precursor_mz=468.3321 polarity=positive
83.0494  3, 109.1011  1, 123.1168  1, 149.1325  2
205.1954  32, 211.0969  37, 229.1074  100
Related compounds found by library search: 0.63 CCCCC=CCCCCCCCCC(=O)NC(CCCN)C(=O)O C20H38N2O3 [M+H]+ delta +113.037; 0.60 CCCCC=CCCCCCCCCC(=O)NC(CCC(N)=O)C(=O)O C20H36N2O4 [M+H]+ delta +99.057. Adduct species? [M+NH4]+. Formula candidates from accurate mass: C26H42O6 (+0.3 ppm), C23H34N10 (+3.3 ppm), C24H47FO2S2 (-4.2 ppm), C14H37F3N10O3 (-4.3 ppm), C21H44Cl2N6 (-4.8 ppm); 27 CHNOPSFCl formulas within 5 ppm. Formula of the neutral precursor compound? C26H42O6. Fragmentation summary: 229.1074 C11H17O5+, 211.0969 C11H15O4+, 205.1954 C15H25+. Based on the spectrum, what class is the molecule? Prenol lipids / Sesquiterpenoids. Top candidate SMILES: C=C1CCCC2(C)CCC(C(C)(C)OC3OC(C)C(O)C(O)C3OC(=O)C(C)=CC)CC12. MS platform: Orbitrap ID-X. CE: NCE 15.
